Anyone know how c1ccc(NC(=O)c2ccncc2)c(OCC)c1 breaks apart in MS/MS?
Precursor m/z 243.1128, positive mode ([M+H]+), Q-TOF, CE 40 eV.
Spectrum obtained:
79.0416 100
185.0715 50
197.0709 9
96.0450 6
107.0368 6
169.0762 5
CCS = 160.7
